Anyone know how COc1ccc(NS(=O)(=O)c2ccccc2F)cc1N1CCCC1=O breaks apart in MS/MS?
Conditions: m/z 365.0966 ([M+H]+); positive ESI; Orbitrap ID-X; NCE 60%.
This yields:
strong (>30%): 69.0333 [C4H5O+] 108.0442 145.0758 [C9H9N2+] 174.0786 [C10H10N2O+] 191.0812 [C10H11N2O2+] 205.0969 [C11H13N2O2+]
medium (5-30%): 84.0442 [C4H6NO+] 118.0650 [C8H8N+] 120.0443 [C7H6NO+] 163.0864 [C9H11N2O+] 173.0708 [C10H9N2O+] 178.0862 [C10H12NO2+]
